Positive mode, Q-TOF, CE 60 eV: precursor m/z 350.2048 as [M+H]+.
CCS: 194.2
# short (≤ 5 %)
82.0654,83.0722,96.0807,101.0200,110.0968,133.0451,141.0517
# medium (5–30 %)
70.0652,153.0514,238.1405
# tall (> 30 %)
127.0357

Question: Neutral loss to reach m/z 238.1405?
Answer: C5H8N2O
Question: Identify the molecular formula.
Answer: C19H25F2N3O
Question: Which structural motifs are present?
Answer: tertiary amine, benzene ring, piperidine, aryl fluoride
Question: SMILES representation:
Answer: C(Cc1ccc(F)cc1F)C1CCN(Cc2nnc(C(C)C)o2)CC1
